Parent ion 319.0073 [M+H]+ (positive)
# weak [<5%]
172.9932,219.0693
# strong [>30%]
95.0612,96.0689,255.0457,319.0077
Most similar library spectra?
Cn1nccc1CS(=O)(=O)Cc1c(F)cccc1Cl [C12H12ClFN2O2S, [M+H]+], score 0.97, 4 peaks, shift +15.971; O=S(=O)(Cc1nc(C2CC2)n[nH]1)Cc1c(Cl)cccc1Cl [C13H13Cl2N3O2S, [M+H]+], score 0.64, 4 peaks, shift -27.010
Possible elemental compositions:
C12H12Cl2N2O2S (+1.2 ppm), C11H6N6O2S2 (+2.1 ppm), C9H10Cl2F2N2O4 (+4.6 ppm), C9H12ClFO7S (+7.5 ppm); 91 CHNOPSFCl formulas within 10 ppm
What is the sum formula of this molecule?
C12H12Cl2N2O2S
Annotated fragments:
96.0689 C5H8N2+, 95.0612 C5H7N2+
Deduced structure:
Cn1nccc1CS(=O)(=O)Cc1c(Cl)cccc1Cl
Which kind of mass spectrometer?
Bruker timsTOF Pro 2
Which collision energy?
20 eV
CCS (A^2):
166.6
